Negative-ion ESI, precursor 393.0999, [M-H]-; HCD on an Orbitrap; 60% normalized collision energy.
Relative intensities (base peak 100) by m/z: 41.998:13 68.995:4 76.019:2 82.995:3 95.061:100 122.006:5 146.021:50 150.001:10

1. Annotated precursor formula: C18H16F3N4OS-
2. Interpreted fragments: 82.995 C4H3S-, 41.998 CNO-
3. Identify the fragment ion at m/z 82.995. C4H3S-
4. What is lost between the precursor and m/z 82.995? C14H13F3N4O
5. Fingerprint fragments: 41.998 = cyanate
6. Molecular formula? C18H17F3N4OS
7. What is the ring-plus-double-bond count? 11
8. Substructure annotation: amide; pyridine; thiophene; pyrazole; trifluoromethyl
9. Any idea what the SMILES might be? Cc1cc(C)n(C(CNC(=O)c2ccc(C(F)(F)F)nc2)c2ccsc2)n1
